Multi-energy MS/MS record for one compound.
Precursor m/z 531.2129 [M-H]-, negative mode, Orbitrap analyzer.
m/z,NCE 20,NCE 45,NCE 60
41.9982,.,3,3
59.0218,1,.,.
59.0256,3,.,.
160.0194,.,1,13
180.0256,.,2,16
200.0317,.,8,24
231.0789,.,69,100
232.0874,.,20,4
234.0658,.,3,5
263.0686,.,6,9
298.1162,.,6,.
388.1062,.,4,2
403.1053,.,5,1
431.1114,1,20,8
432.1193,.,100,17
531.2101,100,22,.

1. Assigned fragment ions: 232.0874 C15H10N3-
2. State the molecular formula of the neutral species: C29H27F3N6O
3. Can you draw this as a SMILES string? Cc1ccc(C(=O)Nc2ccc(CN3CCN(C)CC3)c(C(F)(F)F)c2)cc1C#Cc1cnc2[nH]ncc2c1
